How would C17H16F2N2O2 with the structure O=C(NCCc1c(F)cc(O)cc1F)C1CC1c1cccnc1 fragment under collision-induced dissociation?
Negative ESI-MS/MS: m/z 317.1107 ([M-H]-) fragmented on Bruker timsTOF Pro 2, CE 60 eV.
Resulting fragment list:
(89.004, 12) (102.036, 3) (104.050, 32)[C7H6N-] (104.053, 9) (116.051, 5)[C8H6N-] (116.054, 3)
(129.015, 25) (130.029, 20) (131.037, 24) (131.040, 5) (132.046, 47)[C8H6NO-] (136.020, 3)
(142.023, 29) (142.027, 8) (144.046, 3)[C9H6NO-] (150.036, 100)[C8H5FNO-] (152.048, 4) (152.053, 21)
(204.046, 8)
Collision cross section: 168.9
